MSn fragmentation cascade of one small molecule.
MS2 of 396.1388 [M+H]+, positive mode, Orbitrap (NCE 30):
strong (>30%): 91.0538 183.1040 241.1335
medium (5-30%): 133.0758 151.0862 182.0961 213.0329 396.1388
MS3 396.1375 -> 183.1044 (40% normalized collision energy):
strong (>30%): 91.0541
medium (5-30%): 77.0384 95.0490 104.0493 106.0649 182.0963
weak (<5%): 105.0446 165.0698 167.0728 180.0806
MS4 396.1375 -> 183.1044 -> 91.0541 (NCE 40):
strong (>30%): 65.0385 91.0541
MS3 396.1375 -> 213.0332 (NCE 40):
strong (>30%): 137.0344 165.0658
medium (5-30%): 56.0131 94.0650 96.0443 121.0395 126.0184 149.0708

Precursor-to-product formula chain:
C21H22N3O3S+ -(C13H13N)-> C8H9N2O3S+
{"formula": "C21H21N3O3S", "name": "N-BENZYL-1-OXO-N-PHENYL-1H,2H,3H,4H,5H-PYRROLO[1,2-A][1,4]DIAZEPINE-8-SULFONAMIDE", "smiles": "O=C1NCCCn2cc(S(=O)(=O)N(Cc3ccccc3)c3ccccc3)cc21"}
